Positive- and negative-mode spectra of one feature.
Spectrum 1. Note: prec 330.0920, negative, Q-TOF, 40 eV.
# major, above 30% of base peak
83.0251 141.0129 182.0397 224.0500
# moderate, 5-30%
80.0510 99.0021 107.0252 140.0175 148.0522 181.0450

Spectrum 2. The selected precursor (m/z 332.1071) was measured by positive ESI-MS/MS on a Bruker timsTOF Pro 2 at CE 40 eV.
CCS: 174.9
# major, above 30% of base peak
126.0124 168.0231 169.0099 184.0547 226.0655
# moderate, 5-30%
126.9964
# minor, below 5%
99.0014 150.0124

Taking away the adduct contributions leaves 331.0993 from 330.0920 as [M-H]-, 331.0998 from 332.1071 as [M+H]+.
1. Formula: C16H17N3O3S
2. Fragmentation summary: from the [M-H]- precursor, 224.0500 C9H10N3O2S-, 182.0397 C7H8N3OS-, 141.0129 C5H5N2OS-, 99.0021 C3H3N2S-, 80.0510 C5H6N-
3. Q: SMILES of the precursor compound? CC(=O)Nc1nc(C(=O)N2Cc3ccccc3OCC2C)cs1
